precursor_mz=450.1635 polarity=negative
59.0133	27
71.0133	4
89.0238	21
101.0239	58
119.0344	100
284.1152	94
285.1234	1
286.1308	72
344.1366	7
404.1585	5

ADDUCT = [M+HCOO]-
FORMULA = C18H23N5O6
FRAGMENTS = 286.1308 C14H16N5O2-, 284.1152 C14H14N5O2-, 119.0344 C4H7O4-
CLASS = Pteridines and derivatives
NP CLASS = Alkaloids; Pseudoalkaloids
SMILES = C(O)(CO)C(O)C(O)Cn1c2nc(=O)[nH]c(=O)c-2nc2cc(C)c(N(C)C)cc21
NAME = Roseoflavin
MAIN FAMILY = Streptomycetaceae
INSTRUMENT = Orbitrap ID-X
COLLISION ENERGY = NCE 15
